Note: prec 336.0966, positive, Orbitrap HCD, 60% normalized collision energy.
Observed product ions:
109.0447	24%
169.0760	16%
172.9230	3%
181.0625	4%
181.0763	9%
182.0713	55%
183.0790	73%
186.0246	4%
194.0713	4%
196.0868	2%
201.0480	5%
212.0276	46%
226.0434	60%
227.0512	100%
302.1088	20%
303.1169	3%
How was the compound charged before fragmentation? [M+H]+. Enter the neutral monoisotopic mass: 335.0892. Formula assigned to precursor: C19H15FN3S+. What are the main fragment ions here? 227.0512 C12H9N3S+; 226.0434 C12H8N3S+; 212.0276 C11H6N3S+; 201.0480 C11H9N2S+; 194.0713 C12H8N3+; 182.0713 C11H8N3+; 169.0760 C11H9N2+; 109.0447 C7H6F+. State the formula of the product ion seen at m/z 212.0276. C11H6N3S+. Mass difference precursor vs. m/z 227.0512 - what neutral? C7H6F. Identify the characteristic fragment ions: 109.0447 = fluorobenzyl. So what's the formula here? C19H14FN3S. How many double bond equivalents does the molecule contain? 14. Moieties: nitrile, thioether, benzene ring, pyridine, aryl fluoride. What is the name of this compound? 3-cyano-2-[(3-fluorobenzyl)sulfanyl]-6-methyl-4,3'-bipyridine. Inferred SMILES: Cc1cc(-c2cccnc2)c(C#N)c(SCc2cccc(F)c2)n1.
